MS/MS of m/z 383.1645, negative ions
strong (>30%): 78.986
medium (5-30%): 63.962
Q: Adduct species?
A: [M+HCOO]-
Q: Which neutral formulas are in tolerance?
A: C17H26N2O3S (-0.3 ppm), C10H23FN8O2S (+4.2 ppm), C16H31ClO3S (-5.8 ppm); 43 CHNOPSFCl formulas within 10 ppm
Q: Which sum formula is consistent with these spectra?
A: C17H26N2O3S
Q: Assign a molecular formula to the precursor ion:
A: C18H27N2O5S-
Q: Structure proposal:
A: CC(CCS(C)(=O)=O)NC(=O)NCC1(C)Cc2ccccc2C1
Q: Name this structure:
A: 3-(4-methanesulfonylbutan-2-yl)-1-[(2-methyl-2,3-dihydro-1H-inden-2-yl)methyl]urea
Q: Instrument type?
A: Bruker timsTOF Pro 2
Q: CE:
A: 60 eV
Q: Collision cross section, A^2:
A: 194.0
